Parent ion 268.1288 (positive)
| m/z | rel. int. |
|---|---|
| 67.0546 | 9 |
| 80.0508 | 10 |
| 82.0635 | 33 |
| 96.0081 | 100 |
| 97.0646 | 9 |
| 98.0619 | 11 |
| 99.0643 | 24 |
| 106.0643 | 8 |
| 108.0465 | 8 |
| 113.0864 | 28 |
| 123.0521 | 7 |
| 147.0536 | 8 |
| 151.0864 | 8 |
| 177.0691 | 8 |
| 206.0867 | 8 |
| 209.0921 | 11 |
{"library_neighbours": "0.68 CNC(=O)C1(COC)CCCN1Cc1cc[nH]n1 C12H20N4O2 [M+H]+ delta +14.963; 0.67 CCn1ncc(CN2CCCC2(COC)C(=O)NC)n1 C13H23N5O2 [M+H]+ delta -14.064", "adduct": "[M+H]+", "neutral_mass": "267.1219", "formula": "C12H17N3O4", "smiles": "CNC(=O)C1(COC)CCCN1C(=O)c1ccon1", "instrument": "Bruker timsTOF Pro 2", "collision_energy": "40 eV", "ccs": "154.1"}
